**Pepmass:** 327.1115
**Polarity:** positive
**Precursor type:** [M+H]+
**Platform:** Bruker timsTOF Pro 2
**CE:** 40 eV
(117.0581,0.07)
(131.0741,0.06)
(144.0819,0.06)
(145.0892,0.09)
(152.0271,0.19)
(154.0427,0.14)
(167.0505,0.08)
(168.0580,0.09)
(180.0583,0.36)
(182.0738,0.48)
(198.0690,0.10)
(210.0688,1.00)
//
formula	C15H19ClN2O4
smiles	CC(C(=O)O)C(=O)NCc1cc(Cl)ccc1N1CCOCC1
